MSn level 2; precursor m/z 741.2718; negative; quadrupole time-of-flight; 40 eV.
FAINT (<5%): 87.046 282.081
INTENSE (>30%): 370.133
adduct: [2M-H]-
formula: C17H25NO6S
fragments: 370.133 C17H24NO6S-, 282.081 C13H16NO4S-, 87.046 C4H7O2-
smiles: COCc1cccc(S(=O)(=O)N2CCC(O)(C(C)(C)C(=O)O)CC2)c1
name: 2-{4-hydroxy-1-[3-(methoxymethyl)benzenesulfonyl]piperidin-4-yl}-2-methylpropanoic acid
